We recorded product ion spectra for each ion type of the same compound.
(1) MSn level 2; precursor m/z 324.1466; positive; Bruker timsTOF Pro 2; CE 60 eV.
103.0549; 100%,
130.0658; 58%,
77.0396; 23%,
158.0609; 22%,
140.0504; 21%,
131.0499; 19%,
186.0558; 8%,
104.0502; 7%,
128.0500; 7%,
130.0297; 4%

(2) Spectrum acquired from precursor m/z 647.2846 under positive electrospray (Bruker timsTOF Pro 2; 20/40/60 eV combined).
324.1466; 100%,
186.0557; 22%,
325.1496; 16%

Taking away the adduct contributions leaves 323.1393 from 324.1466 as [M+H]+; 323.1387 from 647.2846 as [2M+H]+.
Q: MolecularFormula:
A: C17H17N5O2
Q: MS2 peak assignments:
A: from the [2M+H]+ precursor, 324.1466 C17H18N5O2+; 186.0557 C11H8NO2+
Q: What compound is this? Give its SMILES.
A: c12nnc(C)n1CCN(C(=O)c1ccc(-c3ccco3)nc1C)C2
